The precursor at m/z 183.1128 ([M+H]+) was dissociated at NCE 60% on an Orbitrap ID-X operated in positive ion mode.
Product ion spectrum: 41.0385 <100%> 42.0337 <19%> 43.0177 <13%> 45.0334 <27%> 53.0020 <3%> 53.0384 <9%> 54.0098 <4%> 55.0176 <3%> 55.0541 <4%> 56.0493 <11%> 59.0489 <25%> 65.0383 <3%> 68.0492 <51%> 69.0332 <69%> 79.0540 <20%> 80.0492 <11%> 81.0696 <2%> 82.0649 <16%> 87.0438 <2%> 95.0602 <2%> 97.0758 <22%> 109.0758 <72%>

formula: C9H14N2O2
smiles: O=C(O)C(C)Cn1nc(C)cc1C
